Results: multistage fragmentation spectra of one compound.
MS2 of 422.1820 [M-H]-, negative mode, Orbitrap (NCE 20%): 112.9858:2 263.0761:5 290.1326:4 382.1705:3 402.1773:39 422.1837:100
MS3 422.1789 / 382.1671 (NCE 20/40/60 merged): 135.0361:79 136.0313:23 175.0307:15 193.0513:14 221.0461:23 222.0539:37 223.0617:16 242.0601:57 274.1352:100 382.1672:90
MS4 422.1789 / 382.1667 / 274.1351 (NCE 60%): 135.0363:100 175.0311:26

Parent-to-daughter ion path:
C20H23F3N5O2-, minus F2H2 gives C20H21FN5O2-
{"formula": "C20H24F3N5O2", "smiles": "CC1CCCCN1CC(=O)Nc1ccc(F)c(NC(=O)c2cnn(C)c2C(F)F)c1"}
